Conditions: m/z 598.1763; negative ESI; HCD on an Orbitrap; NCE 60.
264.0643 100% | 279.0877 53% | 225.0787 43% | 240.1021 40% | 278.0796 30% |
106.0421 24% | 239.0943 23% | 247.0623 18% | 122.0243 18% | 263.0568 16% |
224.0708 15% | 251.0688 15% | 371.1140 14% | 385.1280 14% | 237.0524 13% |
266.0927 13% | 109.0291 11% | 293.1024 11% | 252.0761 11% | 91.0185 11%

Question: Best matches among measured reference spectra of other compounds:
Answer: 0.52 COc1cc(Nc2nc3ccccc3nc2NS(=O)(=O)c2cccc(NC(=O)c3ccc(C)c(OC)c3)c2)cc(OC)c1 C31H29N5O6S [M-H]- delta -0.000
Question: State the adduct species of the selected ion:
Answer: [M-H]-
Question: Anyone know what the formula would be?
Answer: C31H29N5O6S
Question: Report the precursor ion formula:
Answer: C31H28N5O6S-
Question: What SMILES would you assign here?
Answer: COc1cc(Nc2nc3ccccc3nc2NS(=O)(=O)c2ccc(NC(=O)c3ccc(C)c(OC)c3)cc2)cc(OC)c1
